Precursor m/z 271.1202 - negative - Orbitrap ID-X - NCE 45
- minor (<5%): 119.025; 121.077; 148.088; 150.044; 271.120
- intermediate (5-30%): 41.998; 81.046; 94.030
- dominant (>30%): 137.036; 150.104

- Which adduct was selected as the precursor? [M-H]-
- Neutral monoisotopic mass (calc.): 272.1273
- Which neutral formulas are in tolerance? C14H16N4O2 (+0.6 ppm), C14H24OS2 (+2.3 ppm), C11H17FN4O3 (-3.6 ppm); 9 CHNOPSFCl formulas within 5 ppm
- State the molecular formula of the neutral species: C14H16N4O2
- Formula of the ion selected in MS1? C14H15N4O2-
- Fragment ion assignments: 150.104 C8H12N3-, 137.036 C6H5N2O2-, 121.077 C7H9N2-, 119.025 C6H3N2O-, 94.030 C5H4NO-, 81.046 C4H5N2-, 41.998 CNO-
- Is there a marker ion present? 41.998 = cyanate
- Identify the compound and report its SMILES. O=c1[nH]cccc1C(=O)N1CCCC(c2ccn[nH]2)C1
- Which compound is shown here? 3-[3-(1H-pyrazol-5-yl)piperidine-1-carbonyl]pyridin-2-ol
